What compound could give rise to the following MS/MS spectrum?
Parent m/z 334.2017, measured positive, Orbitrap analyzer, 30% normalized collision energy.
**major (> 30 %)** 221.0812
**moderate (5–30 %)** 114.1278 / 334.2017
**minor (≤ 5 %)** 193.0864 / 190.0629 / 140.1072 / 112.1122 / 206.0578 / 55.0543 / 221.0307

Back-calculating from [M+H]+, 334.2017 - 1.0073 yields a neutral mass of 333.1944 Da.
A 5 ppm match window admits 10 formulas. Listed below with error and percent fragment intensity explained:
C19H27NO4 +1.2 ppm, 99%
C17H29F2NOS +1.9 ppm, 99%
C9H25F2N7O4 +2.4 ppm, 89%
C14H28ClN5O2 +3.8 ppm, 16%
Candidate C19H27NO4 preferred (+1.2 ppm, RDBE 7); candidates such as C17H29F2NOS achieve the same coverage only with more heteroatom kinds.
Formulas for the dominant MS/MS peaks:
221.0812 C12H13O4+, loss of C7H15N
193.0864 C11H13O3+, loss of C8H15NO
190.0629 C11H10O3+, loss of C8H18NO
114.1278 C7H16N+, loss of C12H12O4
Likely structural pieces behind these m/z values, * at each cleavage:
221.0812 *C(=O)C=Cc1cc(OC)c(OC)c(OC)c1
193.0864 *C=Cc1cc(OC)c(OC)c(OC)c1
114.1278 *N1CCCCCCC1
So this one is Cinoctramide, C19H27NO4, with SMILES COc1cc(C=CC(=O)N2CCCCCCC2)cc(OC)c1OC.
